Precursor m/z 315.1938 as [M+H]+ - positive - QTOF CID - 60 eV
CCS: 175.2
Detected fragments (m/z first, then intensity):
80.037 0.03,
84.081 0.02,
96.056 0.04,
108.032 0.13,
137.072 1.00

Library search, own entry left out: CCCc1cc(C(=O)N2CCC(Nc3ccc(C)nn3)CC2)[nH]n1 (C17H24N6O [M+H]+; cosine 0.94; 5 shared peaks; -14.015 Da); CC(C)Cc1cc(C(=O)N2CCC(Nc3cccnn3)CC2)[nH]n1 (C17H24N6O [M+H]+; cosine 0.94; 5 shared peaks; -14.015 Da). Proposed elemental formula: C16H22N6O. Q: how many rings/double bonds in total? 9. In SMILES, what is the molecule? CCCc1cc(C(=O)N2CCC(Nc3cccnn3)CC2)[nH]n1. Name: N-[1-(3-propyl-1H-pyrazole-5-carbonyl)piperidin-4-yl]pyridazin-3-amine.
